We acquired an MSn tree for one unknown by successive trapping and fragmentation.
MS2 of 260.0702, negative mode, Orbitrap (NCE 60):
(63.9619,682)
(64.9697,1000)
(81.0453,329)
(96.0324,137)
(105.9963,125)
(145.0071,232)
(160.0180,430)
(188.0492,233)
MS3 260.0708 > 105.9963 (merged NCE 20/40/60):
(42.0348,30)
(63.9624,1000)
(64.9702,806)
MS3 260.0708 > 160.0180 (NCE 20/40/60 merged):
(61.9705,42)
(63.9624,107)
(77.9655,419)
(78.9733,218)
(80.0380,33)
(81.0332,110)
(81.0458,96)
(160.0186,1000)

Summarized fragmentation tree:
C9H14N3O4S- -(C7H10N2O2)-> C2H4NO2S-
C9H14N3O4S- -(C5H8O2)-> C4H6N3O2S-
1. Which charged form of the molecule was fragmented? [M-H]-
2. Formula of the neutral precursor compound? C9H15N3O4S
3. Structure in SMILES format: CCN(CCC(=O)O)S(=O)(=O)c1cn(C)cn1
